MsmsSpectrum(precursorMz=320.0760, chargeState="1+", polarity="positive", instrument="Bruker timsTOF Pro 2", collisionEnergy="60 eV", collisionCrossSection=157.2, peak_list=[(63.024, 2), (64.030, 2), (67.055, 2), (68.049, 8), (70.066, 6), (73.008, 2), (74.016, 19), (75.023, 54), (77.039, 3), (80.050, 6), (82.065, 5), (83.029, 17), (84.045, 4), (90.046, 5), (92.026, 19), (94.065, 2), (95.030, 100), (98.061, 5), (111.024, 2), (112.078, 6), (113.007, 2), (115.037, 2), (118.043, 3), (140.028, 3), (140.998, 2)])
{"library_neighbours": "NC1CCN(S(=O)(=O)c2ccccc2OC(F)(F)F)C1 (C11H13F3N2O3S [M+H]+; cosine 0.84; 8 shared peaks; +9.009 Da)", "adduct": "[M+H]+", "candidate_formulas": "C13H15F2NO4S (-0.8 ppm), C8H19ClFN5OS2 (-5.1 ppm), C9H17ClF2N3O3P (+7.2 ppm), C10H23Cl2N3S2 (-7.3 ppm); 67 CHNOPSFCl formulas within 10 ppm", "formula": "C13H15F2NO4S", "fragments": "82.065 C5H8N+; 75.023 C6H3+; 74.016 C6H2+; 70.066 C4H8N+; 68.049 C4H6N+", "groups": "sulfonamide, benzene ring, morpholine", "smiles": "O=S(=O)(c1ccccc1OC(F)F)N1CCOCC12CC2"}
